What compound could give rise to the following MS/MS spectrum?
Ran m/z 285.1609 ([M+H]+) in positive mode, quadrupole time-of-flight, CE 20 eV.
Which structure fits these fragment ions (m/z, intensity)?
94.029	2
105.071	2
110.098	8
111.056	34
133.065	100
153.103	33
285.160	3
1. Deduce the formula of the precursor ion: C17H21N2O2+
2. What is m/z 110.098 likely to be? C7H12N+
3. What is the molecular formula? C17H20N2O2
4. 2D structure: CC(C)n1cccc1C(=O)NC1CCc2c(O)cccc21
